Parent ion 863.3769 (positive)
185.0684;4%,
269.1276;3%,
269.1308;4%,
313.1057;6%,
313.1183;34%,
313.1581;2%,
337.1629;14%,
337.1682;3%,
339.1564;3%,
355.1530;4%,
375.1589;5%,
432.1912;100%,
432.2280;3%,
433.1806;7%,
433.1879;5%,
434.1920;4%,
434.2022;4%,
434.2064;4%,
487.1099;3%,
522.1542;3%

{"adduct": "[2M+H]+", "neutral_mass": "431.1845", "formula": "C25H25N3O4", "fragments": "432.1912 C25H26N3O4+; 313.1183 C17H17N2O4+", "smiles": "c12c(OC)cc(C=Cc3nc4c(c(=O)[nH]3)CN(Cc3ccccc3)CC4)cc1OCCO2", "instrument": "Bruker timsTOF Pro 2", "collision_energy": "stepped 20/40/60 eV"}
